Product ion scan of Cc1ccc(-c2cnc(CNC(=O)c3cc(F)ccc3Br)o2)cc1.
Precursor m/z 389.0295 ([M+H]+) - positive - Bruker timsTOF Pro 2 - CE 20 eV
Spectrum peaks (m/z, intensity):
	172.0765  999
	389.0304  351 C18H15BrFN2O2+
	117.0706  108
	200.9356  97 C7H3BrFO+
	160.0766  46
CCS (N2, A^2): 184.5
